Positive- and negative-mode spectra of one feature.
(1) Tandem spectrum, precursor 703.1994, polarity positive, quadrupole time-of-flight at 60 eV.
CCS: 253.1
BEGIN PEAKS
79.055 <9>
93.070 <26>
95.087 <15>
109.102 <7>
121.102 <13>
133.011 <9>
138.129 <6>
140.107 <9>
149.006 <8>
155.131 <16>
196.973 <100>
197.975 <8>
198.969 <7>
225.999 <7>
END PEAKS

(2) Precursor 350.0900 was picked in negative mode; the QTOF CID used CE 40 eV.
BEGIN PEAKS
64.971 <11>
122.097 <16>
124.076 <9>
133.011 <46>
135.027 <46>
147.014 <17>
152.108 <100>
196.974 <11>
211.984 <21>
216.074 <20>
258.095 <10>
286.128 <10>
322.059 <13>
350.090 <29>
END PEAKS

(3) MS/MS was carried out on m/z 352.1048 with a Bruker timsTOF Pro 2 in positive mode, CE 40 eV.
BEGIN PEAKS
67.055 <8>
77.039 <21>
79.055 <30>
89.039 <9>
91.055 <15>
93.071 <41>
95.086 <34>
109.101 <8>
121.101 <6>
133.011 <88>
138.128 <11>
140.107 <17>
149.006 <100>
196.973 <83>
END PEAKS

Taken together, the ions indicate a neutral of 351.0961 from 703.1994 as [2M+H]+; 351.0973 from 350.0900 as [M-H]-; 351.0975 from 352.1048 as [M+H]+.
FORMULA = C17H21NO3S2
FRAGMENTS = from the [M+H]+ precursor, 196.973 C8H5O2S2+, 133.011 C8H5S+, 95.086 C7H11+, 93.071 C7H9+, 79.055 C6H7+
SMILES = O=S(=O)(NCC1CCOC2(CCC2)C1)c1csc2ccccc12
